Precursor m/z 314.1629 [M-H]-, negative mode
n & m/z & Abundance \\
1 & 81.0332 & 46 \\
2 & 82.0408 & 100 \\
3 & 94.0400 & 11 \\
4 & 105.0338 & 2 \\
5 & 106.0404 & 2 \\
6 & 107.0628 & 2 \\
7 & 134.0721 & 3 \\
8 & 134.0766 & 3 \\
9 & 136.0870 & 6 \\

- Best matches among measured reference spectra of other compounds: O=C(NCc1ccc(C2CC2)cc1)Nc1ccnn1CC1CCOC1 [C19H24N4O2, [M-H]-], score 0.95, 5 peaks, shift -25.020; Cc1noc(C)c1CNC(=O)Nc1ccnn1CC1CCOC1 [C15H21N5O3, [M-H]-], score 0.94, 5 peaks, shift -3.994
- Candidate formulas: C16H21N5O2 (+2.1 ppm), C8H26ClN9S (-5.9 ppm), C15H25NO6 (+6.3 ppm), C10H26ClN5O4 (+9.0 ppm); 24 CHNOPSFCl formulas within 10 ppm
- Which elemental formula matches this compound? C16H21N5O2
- Precursor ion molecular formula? C16H20N5O2-
- Note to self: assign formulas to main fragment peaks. 136.0870 C7H10N3-, 94.0400 C4H4N3-, 82.0408 C3H4N3-
- From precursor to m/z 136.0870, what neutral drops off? C9H10N2O2
- Annotated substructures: amide; pyrazole; alkyne
- Elucidated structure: C#CCCC1(CCC(=O)Nc2ccnn2CC2CCOC2)N=N1
- MS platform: Bruker timsTOF Pro 2
- Collision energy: 60 eV
- Collision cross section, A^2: 176.9
